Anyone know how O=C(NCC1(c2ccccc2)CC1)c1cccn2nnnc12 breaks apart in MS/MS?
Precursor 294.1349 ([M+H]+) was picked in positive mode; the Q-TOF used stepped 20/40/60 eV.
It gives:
121.0398/1000; 93.0451/821; 91.0544/809; 131.0858/283; 77.0390/214; 105.0338/213; 136.0503/188; 103.0538/187; 249.1031/165; 234.0791/130; 91.0292/127; 129.0700/112; 146.0966/99; 105.0693/99; 266.1293/93; 205.0765/91; 116.0612/87; 222.1024/86; 115.0555/68
